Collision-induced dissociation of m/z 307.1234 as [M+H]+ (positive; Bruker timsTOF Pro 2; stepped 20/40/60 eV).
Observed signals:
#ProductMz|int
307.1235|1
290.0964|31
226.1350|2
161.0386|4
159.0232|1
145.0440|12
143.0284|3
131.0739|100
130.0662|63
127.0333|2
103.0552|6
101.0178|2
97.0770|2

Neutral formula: C14H18N4O2S. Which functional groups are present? primary amine, sulfonamide, benzene ring, imidazole. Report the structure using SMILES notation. Cc1nc(S(=O)(=O)NC2Cc3ccccc3C2N)cn1C.
